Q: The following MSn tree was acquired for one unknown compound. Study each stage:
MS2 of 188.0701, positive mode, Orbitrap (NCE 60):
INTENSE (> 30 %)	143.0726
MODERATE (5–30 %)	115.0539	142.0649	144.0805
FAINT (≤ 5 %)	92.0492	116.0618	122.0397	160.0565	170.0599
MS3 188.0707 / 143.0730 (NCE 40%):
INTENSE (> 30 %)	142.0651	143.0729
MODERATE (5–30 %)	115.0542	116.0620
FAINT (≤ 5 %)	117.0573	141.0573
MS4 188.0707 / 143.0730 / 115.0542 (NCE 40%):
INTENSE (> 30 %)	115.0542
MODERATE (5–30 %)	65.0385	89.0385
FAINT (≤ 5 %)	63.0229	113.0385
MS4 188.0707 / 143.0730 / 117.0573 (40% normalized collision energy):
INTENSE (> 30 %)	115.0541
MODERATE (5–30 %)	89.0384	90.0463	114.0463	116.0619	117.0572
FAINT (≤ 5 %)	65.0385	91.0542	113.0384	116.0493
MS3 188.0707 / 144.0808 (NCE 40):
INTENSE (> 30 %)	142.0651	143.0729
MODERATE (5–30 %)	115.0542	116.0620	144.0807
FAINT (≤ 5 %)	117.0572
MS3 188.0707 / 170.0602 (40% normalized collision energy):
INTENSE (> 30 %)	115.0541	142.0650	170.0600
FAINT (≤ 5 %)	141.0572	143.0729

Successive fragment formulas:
C11H10NO2+, minus CHO2 gives C10H9N+, minus CH2N gives C9H7+
C11H10NO2+, minus CHO2 gives C10H9N+, minus C2H2 gives C8H7N+
C11H10NO2+, minus CO2 gives C10H10N+
C11H10NO2+, minus H2O gives C11H8NO+
How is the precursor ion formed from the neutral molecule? [M+H]+
Composition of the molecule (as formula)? C11H9NO2
Annotated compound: 2-(isoquinolin-6-yl)acetic acid
Please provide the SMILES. O=C(O)Cc1ccc2cnccc2c1
